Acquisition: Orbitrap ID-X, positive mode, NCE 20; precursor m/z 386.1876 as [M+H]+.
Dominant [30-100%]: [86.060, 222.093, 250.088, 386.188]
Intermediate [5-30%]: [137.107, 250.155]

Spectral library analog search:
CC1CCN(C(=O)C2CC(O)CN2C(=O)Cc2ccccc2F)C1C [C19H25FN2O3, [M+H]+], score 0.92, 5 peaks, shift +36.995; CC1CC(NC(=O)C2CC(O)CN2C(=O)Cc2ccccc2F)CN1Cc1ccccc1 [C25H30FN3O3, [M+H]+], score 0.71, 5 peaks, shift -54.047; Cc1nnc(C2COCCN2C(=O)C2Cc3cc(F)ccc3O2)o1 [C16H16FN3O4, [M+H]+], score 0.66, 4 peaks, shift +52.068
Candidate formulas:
C21H24FN3O3 (+0.4 ppm), C14H24FN9OS (-1.4 ppm), C13H31N5O4S2 (-3.7 ppm), C18H31ClF3NS (-3.8 ppm), C14H21F2N9O2 (+4.4 ppm); 38 CHNOPSFCl formulas within 5 ppm
Molecular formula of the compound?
C21H24FN3O3
What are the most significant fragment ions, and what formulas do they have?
250.155 C13H20N3O2+; 250.088 C13H13FNO3+; 222.093 C12H13FNO2+; 137.107 C8H13N2+; 86.060 C4H8NO+
Rings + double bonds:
11
What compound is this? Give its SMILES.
CCc1cnccc1CNC(=O)C1CC(O)CN1C(=O)Cc1ccccc1F
